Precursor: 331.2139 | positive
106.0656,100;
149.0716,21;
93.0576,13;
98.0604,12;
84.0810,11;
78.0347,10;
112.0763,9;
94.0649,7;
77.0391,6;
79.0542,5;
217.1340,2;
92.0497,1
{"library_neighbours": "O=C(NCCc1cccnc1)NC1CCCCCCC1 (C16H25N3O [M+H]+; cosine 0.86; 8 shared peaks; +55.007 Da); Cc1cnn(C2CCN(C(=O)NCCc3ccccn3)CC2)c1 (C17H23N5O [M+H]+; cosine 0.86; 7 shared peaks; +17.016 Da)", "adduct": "[M+H]+", "neutral_mass": "330.2056", "formula": "C18H26N4O2", "fragments": "149.0716 C8H9N2O+; 106.0656 C7H8N+; 98.0604 C5H8NO+; 93.0576 C6H7N+; 84.0810 C5H10N+", "diagnostic_ions": "84.0810 = tetrahydropyridinium (piperidine type)", "smiles": "O=C(NCCc1cccnc1)C1CCN(C(=O)N2CCCC2)CC1", "instrument": "Bruker timsTOF Pro 2", "collision_energy": "60 eV", "ccs": "174.8"}
